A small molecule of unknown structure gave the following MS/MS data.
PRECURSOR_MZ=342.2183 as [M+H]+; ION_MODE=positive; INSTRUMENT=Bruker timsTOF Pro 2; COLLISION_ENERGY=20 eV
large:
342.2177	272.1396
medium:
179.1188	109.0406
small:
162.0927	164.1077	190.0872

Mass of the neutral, [M+H]+ basis: 342.2183 - 1.0073 = 341.2110 Da
Accurate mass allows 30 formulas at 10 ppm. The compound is C20H27N3O2 (+2.0 ppm, 9 rings plus double bonds).
Annotated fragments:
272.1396 C15H18N3O2+, loss of C5H10
179.1188 C10H15N2O+, loss of C10H13NO
164.1077 C10H14NO+, loss of C10H14N2O
162.0927 C10H12NO+, loss of C10H16N2O
109.0406 C5H5N2O+, loss of C15H23NO
Substructure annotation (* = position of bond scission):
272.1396 *n1ncc(C(=O)N2CC(C)Oc3cc(C)ccc32)c1C
179.1188 *C(=O)c1cnn(C(CC)CC)c1C
164.1077 *N1CC(C)Oc2cc(C)ccc21
162.0927 *N1CC(C)Oc2cc(C)ccc21
These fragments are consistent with 2,7-dimethyl-4-[5-methyl-1-(pentan-3-yl)-1H-pyrazole-4-carbonyl]-3,4-dihydro-2H-1,4-benzoxazine, C20H27N3O2 (C(CC)(CC)n1ncc(C(=O)N2CC(C)Oc3cc(C)ccc32)c1C).
